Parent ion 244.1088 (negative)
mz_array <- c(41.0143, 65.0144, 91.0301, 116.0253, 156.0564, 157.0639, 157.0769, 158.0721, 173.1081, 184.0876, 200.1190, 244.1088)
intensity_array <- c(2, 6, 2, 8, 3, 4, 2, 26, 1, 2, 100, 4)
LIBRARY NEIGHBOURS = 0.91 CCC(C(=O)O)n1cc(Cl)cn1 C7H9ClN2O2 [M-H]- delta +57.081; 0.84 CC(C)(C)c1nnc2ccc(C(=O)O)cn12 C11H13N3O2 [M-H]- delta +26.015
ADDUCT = [M-H]-
CANDIDATE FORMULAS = C10H19ClF3N (+1.1 ppm), C13H15N3O2 (-1.4 ppm), C8H16ClN7 (+2.1 ppm), C5H17ClFN7O (-2.6 ppm), C8H15F4N3O (+3.9 ppm)
FORMULA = C13H15N3O2
FRAGMENTS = 200.1190 C12H14N3-, 158.0721 C9H8N3-, 116.0253 C6H2N3-
SMILES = CC(C)n1ncc2c(C(=O)O)cc(C3CC3)nc21
INSTRUMENT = Orbitrap ID-X, MSn scans merged into one pseudo-MS2
COLLISION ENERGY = merged NCE 20/30/40/60
